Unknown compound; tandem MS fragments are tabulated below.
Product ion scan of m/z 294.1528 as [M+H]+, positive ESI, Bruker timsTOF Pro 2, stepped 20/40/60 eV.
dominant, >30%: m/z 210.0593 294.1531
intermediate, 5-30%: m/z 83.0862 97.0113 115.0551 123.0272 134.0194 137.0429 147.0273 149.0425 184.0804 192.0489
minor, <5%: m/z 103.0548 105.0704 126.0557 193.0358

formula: C16H23NO2S
smiles: CC(C)(C(=O)N1CC(CO)C(c2ccsc2)C1)C1CC1
